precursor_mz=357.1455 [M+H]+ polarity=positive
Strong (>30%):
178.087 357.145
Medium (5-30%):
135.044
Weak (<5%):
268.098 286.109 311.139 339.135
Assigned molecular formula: C19H20N2O5. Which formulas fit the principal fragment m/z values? 339.135 C19H19N2O4+; 178.087 C10H12NO2+; 135.044 C8H7O2+. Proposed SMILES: CN(CC(=O)Nc1ccc2c(c1)OCCO2)Cc1cccc(C(=O)O)c1. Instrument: Bruker timsTOF Pro 2. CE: 20 eV. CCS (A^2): 185.4.
